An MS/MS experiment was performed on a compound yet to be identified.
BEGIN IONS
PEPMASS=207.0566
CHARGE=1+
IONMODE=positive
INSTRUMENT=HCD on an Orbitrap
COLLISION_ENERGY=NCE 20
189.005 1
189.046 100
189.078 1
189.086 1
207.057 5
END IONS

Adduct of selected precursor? [M+H]+
Ion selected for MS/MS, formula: C10H8FN2O2+
Precursor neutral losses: H2O (water) to 189.046
From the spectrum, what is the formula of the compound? C10H7FN2O2
Assigned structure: O=C(O)c1cc(F)ccc1-n1cccn1
Can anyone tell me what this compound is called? 5-FLUORO-2-(1H-PYRAZOL-1-YL)BENZOIC ACID
